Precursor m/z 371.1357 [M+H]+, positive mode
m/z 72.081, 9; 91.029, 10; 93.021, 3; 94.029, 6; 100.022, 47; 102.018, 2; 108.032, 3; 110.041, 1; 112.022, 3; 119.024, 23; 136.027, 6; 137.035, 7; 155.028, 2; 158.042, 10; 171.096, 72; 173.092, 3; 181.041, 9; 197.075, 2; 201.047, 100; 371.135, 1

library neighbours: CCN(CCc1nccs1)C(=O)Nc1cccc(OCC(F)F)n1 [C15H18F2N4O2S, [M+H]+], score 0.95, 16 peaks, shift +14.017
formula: C16H20F2N4O2S
smiles: CC(C)N(CCc1nccs1)C(=O)Nc1cccc(OCC(F)F)n1
instrument: Bruker timsTOF Pro 2
collision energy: 20/40/60 eV combined
ccs: 184.5
